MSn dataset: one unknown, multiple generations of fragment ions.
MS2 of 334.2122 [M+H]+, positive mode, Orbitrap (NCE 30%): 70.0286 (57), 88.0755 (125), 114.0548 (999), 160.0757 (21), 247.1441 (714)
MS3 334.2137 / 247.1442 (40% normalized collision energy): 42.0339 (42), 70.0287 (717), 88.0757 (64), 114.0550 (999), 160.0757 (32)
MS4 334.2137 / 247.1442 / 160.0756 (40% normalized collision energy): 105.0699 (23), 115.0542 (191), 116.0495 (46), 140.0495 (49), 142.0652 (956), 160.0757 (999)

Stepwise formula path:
C18H28N3O3+, minus C4H9NO gives C14H19N2O2+, minus C4H9NO gives C10H10NO+
So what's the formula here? C18H27N3O3. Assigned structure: Cc1cccc(C(CNC(=O)N2CCOCC2)N2CCOCC2)c1.
